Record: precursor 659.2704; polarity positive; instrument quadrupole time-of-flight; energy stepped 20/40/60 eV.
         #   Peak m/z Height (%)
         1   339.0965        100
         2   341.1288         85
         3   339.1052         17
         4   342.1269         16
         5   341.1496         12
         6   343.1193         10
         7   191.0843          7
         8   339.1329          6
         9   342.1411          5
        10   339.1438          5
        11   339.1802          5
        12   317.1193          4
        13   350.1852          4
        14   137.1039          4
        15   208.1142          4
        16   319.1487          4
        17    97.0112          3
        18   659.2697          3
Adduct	[2M+Na]+
Neutral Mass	318.1402
Formula	C17H22N2O2S
Groups	amide; lactam; thiophene
Smiles	O=C1CCC(C(=O)N2CCCCCC2C=Cc2cccs2)N1
